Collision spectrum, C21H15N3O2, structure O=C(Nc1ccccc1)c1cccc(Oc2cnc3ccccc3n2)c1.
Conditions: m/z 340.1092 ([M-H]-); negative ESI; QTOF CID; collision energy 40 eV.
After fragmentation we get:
|| m/z || Relative || assignment ||
|| 248.0606 || 0.13 || C15H8N2O2- ||
|| 221.0717 || 0.04 || C14H9N2O- ||
|| 219.0572 || 0.70 || C14H7N2O- ||
|| 145.0411 || 1.00 || C8H5N2O- ||
|| 117.0458 || 0.04 || C7H5N2- ||
